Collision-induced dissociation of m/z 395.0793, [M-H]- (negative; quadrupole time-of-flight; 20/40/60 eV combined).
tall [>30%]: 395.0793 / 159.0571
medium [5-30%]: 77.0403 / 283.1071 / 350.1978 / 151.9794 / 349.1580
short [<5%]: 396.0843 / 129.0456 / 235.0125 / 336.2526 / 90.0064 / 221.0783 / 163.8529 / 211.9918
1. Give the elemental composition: C17H15F3N4O2S
2. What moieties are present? amide; benzene ring; thiazole; trifluoromethyl
3. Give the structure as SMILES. C(F)(F)(F)c1csc(C(CC)NC(=O)Cn2c(=O)cnc3ccccc32)n1
4. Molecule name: 2-(2-oxo-1,2-dihydroquinoxalin-1-yl)-N-{1-[4-(trifluoromethyl)-1,3-thiazol-2-yl]propyl}acetamide
